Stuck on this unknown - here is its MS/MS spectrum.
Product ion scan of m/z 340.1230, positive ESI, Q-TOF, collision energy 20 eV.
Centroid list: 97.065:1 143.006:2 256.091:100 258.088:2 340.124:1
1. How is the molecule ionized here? [M+H]+
2. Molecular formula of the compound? C16H19ClFN3O2
3. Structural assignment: Cc1noc(C(NCc2c(F)cccc2Cl)C2CCOCC2)n1
4. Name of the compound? [(2-chloro-6-fluorophenyl)methyl][(3-methyl-1,2,4-oxadiazol-5-yl)(oxan-4-yl)methyl]amine
